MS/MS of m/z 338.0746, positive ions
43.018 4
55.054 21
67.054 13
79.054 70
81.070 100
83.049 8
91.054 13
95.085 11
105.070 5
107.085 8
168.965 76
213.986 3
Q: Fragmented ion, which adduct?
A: [M+H]+
Q: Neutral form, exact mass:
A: 337.0677
Q: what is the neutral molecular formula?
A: C16H20BrNO2
Q: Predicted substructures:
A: amide; benzene ring; aryl bromide
Q: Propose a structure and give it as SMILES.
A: O=C(Cc1ccc(Br)cc1)NC1CCC12CCOCC2
Q: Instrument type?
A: Orbitrap ID-X
Q: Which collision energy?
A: 60% (normalized)
